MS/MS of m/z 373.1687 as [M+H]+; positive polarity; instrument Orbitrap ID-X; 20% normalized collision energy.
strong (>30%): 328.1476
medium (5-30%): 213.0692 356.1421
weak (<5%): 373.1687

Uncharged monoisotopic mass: 372.1620
Top-ranked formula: C19H24N4O2S
Assigned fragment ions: 356.1421 C19H22N3O2S+; 328.1476 C18H22N3OS+
Substructures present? amide, benzene ring, piperidine, thiazole
Inferred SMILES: CC(c1ccccc1)C(NC(=O)c1csc(N2CCCCC2)n1)C(N)=O
